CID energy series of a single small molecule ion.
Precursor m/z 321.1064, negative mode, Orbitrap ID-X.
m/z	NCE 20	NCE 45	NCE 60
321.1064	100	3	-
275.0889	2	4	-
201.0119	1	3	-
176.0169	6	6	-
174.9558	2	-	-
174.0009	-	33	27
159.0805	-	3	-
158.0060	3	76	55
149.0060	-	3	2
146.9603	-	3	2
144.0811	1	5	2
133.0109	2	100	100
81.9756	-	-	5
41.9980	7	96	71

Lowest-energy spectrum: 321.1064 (C19H17N2OS-) on top. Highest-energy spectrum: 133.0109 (C8H5S-) on top.
ADDUCT	[M-H]-
FRAGMENTS	174.0009 C9H4NOS-; 158.0060 C9H4NS-; 133.0109 C8H5S-; 41.9980 CNO-
FORMULA	C19H18N2OS
SMILES	Cc1cc(C)c(C=NNC(=O)c2csc3ccccc23)c(C)c1
